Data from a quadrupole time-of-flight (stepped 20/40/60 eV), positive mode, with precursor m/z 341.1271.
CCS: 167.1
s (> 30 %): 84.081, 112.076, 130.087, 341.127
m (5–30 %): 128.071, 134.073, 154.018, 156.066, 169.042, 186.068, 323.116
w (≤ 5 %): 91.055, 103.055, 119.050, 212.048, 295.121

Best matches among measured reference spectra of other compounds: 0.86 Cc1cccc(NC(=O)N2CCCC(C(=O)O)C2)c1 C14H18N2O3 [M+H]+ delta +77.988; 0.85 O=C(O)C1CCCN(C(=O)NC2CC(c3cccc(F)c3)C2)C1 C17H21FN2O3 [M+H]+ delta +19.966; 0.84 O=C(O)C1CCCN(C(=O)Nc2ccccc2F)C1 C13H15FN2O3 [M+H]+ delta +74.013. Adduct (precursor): [M+H]+. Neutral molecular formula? C16H21ClN2O4. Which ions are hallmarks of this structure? 84.081 = tetrahydropyridinium (piperidine type). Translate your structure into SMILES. COc1cc(CCNC(=O)N2CCCC(C(=O)O)C2)ccc1Cl.
